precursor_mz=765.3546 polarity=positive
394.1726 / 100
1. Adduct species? [2M+Na]+
2. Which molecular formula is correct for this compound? C18H24F3N3O2
3. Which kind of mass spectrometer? Bruker timsTOF Pro 2
4. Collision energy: 20 eV
5. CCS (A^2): 265.8
